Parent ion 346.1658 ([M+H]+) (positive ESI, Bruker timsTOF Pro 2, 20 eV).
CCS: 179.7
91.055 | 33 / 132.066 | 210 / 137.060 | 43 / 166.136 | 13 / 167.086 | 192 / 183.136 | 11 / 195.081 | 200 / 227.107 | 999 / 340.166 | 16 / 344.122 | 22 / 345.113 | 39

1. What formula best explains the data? C19H23NO5
2. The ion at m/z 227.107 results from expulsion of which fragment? C4H9NO3
3. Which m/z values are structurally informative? 91.055 = benzyl/tropylium
4. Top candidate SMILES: c1c(CNC(=O)C(C)(O)CO)ccc(OCc2ccccc2)c1OC
